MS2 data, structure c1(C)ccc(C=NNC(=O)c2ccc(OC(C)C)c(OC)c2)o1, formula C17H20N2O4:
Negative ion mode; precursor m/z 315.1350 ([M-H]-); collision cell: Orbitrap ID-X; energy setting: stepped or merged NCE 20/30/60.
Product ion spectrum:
122.0374 [12%], 123.0086 [47%], 150.0321 [31%], 215.0463 [9%], 230.0695 [40%], 272.0803 [11%], 273.1243 [14%], 315.1351 [100%]
